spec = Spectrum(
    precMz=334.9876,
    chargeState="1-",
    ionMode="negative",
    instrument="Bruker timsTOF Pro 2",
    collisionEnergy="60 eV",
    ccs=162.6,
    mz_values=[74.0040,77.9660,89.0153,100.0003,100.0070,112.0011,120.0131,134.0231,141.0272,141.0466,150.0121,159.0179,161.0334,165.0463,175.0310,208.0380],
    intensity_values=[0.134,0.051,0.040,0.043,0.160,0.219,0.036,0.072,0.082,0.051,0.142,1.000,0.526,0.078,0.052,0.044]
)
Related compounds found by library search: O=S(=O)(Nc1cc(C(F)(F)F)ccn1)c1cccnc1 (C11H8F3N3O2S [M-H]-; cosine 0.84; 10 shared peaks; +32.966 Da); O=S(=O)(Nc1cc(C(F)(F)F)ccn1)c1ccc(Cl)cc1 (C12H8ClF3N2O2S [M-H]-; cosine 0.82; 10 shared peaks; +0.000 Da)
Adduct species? [M-H]-
Anyone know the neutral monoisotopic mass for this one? 335.9947
Identify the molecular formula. C12H8ClF3N2O2S
Neutral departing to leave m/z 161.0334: C6H3ClO2S
Elucidated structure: c1(Cl)ccccc1S(=O)(=O)Nc1cc(C(F)(F)F)ccn1
